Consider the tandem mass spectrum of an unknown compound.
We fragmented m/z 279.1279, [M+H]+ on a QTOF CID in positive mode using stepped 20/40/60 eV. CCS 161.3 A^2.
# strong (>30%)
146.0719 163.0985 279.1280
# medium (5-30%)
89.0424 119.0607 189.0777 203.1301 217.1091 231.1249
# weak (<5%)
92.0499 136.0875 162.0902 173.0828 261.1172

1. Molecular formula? C13H18N4OS
2. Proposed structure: CCC(SC)C(=O)Nc1ncnc2[nH]c(C)c(C)c12
